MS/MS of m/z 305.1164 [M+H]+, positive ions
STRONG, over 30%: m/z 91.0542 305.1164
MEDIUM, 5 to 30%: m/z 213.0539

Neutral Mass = 304.1091
Candidate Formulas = C15H17ClN4O (+0.1 ppm), C10H22F2N2O2S2 (+0.2 ppm), C7H21ClN6O3S (+2.3 ppm), C20H16O3 (-2.7 ppm), C13H21FN2OS2 (+3.9 ppm); 24 CHNOPSFCl formulas within 5 ppm
Formula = C15H17ClN4O
Fragments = 213.0539 C8H10ClN4O+; 91.0542 C7H7+
Diagnostic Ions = 91.0542 = benzyl/tropylium
Rdbe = 9
Name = 5-(4-benzyl-1-piperazinyl)-4-chloro-3(2H)-pyridazinone
Smiles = O=c1[nH]ncc(N2CCN(Cc3ccccc3)CC2)c1Cl
Instrument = Orbitrap ID-X
Collision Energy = 20% (normalized)
